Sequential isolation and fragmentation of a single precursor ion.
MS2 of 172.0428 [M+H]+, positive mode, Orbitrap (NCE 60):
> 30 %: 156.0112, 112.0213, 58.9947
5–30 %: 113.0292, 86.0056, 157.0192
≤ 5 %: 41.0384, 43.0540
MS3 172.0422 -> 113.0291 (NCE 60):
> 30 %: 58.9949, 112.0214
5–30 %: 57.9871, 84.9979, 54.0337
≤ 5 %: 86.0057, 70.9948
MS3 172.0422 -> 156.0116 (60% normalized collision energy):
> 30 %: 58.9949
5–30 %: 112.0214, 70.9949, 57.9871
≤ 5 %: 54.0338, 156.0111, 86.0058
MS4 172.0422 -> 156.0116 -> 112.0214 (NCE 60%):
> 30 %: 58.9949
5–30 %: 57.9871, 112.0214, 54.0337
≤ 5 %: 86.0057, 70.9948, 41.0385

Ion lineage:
C7H10NO2S+ -(C2H3O2)-> C5H7NS+
C7H10NO2S+ -(CH4)-> C6H6NO2S+ -(CO2)-> C5H6NS+
FORMULA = C7H9NO2S
SMILES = CC(C)c1ncc(C(=O)O)s1
